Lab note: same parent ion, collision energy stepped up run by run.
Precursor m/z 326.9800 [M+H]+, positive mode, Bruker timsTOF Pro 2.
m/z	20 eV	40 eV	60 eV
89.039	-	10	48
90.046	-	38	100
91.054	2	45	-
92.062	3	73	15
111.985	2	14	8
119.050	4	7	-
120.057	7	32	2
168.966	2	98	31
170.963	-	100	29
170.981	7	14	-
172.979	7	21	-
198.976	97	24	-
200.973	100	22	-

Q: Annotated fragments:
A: 198.976 C8H8BrO+, 170.981 C7H8Br+, 168.966 C7H6Br+, 120.057 C8H8O+, 111.985 C4H2NOS+, 92.062 C7H8+, 91.054 C7H7+, 90.046 C7H6+
Q: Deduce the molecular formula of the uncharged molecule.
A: C12H11BrN2O2S
Q: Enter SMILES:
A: c1nc(C(=O)NCc2cccc(Br)c2OC)cs1
